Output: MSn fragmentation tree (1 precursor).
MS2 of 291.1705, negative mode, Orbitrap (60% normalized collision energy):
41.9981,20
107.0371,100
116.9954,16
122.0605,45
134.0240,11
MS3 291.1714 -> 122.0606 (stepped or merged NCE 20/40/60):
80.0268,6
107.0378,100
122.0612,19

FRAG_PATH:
C16H23N2O3- -(C9H15NO2)-> C7H8NO-
What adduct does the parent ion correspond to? [M-H]-
Predicted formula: C16H24N2O3
Top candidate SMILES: CCC1(CO)CCN(C(=O)Nc2cccc(OC)c2)CC1
